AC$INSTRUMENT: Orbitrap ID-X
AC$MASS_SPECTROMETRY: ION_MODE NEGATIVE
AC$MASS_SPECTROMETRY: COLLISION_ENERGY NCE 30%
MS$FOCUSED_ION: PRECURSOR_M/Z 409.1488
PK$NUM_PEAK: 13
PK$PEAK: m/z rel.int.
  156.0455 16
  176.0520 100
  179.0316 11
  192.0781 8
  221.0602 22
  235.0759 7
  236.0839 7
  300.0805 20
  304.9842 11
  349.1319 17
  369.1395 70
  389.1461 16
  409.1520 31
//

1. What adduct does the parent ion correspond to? [M-H]-
2. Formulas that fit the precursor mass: C16H25ClF6N2O (+0.3 ppm), C25H22N4S (-1.1 ppm), C19H21F3N4O3 (-1.2 ppm), C11H29Cl2FN8OS (+3.6 ppm), C11H23ClN10O5 (+4.7 ppm); 81 CHNOPSFCl formulas within 5 ppm
3. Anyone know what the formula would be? C19H21F3N4O3
4. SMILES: O=C(Nc1ccn(CC(=O)N2CCOCC2)n1)c1ccccc1CCC(F)(F)F
